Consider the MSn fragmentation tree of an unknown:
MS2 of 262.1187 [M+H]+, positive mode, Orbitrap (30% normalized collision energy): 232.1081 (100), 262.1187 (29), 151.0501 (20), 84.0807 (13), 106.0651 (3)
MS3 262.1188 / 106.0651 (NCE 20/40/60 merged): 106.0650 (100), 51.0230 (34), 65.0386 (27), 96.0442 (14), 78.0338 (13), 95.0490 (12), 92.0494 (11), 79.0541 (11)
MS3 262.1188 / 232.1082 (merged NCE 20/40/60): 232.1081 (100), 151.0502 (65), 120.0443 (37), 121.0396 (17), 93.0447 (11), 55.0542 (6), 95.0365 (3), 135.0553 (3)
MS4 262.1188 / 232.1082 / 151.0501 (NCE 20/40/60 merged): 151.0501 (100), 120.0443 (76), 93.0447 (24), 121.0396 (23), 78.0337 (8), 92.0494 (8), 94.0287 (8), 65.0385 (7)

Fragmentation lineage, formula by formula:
C13H16N3O3+, minus CH2O gives C12H14N3O2+, minus C5H7N gives C7H7N2O2+
Question: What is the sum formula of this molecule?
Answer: C13H15N3O3
Question: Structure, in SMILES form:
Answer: C1(CC)(c2nc(-c3ccncc3OC)no2)COC1
